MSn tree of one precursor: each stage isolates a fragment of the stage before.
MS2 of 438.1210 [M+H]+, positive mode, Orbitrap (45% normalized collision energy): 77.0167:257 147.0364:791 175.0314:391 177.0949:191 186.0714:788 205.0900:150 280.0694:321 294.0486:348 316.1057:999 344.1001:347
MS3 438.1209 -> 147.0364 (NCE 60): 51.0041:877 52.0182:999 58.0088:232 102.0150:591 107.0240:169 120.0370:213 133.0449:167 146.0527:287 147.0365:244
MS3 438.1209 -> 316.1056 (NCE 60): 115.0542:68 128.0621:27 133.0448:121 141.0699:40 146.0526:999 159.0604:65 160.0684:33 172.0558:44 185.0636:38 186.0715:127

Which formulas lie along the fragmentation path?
C19H19F3N5O2S+ -(C2H6N2O2S)-> C17H13F3N3+
1. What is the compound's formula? C19H18F3N5O2S
2. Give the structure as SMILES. c1(F)ccc(NC(=O)c2cnc(C(F)F)cn2)cc1C12COC(C)C1CSC(N)=N2
3. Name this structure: Elenbecestat
